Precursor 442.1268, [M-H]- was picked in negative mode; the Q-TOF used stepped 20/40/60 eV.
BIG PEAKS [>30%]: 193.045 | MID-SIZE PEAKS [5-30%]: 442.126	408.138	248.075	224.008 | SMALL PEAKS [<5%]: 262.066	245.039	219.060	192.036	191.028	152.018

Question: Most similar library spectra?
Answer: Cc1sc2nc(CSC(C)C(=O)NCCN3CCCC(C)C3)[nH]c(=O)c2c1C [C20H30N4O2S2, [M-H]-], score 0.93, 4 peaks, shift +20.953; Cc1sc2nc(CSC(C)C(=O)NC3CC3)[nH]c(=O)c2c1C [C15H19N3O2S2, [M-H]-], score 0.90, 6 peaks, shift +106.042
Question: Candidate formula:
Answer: C22H25N3O3S2
Question: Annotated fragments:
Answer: 248.075 C13H14NO2S-, 193.045 C9H9N2OS-
Question: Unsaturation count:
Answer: 12
Question: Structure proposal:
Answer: Cc1sc2nc(CSC(C)C(=O)NC3(CO)Cc4ccccc4C3)[nH]c(=O)c2c1C
